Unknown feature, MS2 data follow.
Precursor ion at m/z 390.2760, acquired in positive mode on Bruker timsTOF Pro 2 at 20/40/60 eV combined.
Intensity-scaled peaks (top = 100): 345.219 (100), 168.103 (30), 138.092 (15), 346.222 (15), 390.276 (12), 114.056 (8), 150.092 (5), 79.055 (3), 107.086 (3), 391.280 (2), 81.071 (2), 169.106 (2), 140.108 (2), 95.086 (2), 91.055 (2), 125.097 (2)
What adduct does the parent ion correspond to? [M+H]+
Chemical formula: C22H35N3O3
State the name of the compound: N-[2-(dimethylamino)-2-[4-(propan-2-yloxy)phenyl]ethyl]-7-oxa-2-azaspiro[4.5]decane-2-carboxamide
Resolved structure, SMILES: CC(C)Oc1ccc(C(CNC(=O)N2CCC3(CCCOC3)C2)N(C)C)cc1
